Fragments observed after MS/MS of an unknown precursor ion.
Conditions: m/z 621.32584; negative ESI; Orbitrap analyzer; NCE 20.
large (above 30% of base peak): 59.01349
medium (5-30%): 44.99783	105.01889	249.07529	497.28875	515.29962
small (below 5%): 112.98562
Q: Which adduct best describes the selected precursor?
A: [M+HCOO]-
Q: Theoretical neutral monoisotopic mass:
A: 576.3298
Q: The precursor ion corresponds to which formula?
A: C33H49O11-
Q: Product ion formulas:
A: 515.29962 C30H43O7-, 497.28875 C30H41O6-, 249.07529 C13H13O5-, 59.01349 C2H3O2-, 44.99783 CHO2-
Q: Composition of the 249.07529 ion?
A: C13H13O5-
Q: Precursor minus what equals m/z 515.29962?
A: C3H6O4
Q: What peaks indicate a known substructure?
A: 59.01349 = acetate or sugar cross-ring ion
Q: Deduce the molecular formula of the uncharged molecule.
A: C32H48O9
Q: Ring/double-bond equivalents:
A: 9
Q: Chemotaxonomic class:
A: Steroid lactones
Q: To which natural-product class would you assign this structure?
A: Terpenoids > Steroids > Cardenolides
Q: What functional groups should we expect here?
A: ester; lactone; alcohol; methoxy; steroid-type tetracycle
Q: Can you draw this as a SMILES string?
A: COC1CC(OC2CCC3(C)C(CCC4C3CCC3(C)C(C5=CC(=O)OC5)C(OC(C)=O)CC43O)C2)OC(C)C1O
